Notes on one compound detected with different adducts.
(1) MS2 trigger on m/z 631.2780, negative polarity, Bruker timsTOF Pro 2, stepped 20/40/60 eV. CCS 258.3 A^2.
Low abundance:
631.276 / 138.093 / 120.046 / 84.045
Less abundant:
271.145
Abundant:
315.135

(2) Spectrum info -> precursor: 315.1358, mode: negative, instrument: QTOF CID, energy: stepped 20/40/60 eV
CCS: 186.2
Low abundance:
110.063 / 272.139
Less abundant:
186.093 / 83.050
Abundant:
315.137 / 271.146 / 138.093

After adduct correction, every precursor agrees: 316.1426 from 631.2780 as [2M-H]-, 316.1431 from 315.1358 as [M-H]-.
FORMULA	C17H20N2O4
FRAGMENTS	from the [2M-H]- precursor, 315.135 C17H19N2O4-; 271.145 C16H19N2O2-
SMILES	O=C(O)c1cccc(C(=O)N2CCC(NC(=O)C3CC3)CC2)c1
